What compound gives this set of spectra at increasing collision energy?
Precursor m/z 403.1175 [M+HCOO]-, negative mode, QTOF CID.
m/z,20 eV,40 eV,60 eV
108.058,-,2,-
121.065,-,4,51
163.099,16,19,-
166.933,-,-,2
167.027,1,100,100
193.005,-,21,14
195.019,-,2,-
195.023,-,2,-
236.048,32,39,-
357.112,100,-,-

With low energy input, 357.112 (C18H18ClN4O2-) is the prominent product ion; with high energy input, 167.027 (C9H8ClO-) is.
FRAGMENTS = 357.112 C18H18ClN4O2-; 236.048 C12H11ClNO2-; 193.005 C10H6ClO2-; 167.027 C9H8ClO-; 163.099 C8H11N4-; 121.065 C8H9O-
FORMULA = C18H19ClN4O2
SMILES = O=C(C1CCOc2ccc(Cl)cc21)N1CCn2c(nnc2C2CC2)C1
